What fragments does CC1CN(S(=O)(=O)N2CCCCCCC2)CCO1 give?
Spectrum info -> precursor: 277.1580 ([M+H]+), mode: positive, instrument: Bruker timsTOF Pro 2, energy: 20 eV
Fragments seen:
dominant, over 30% | 84.0811 [C5H10N+], 277.1581 [C12H25N2O3S+]
intermediate, 5 to 30% | 100.0761 [C5H10NO+], 110.0969 [C7H12N+], 111.1049 [C7H13N+], 112.1128 [C7H14N+], 164.0388 [C5H10NO3S+], 176.0748 [C7H14NO2S+]
Collision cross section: 159.2
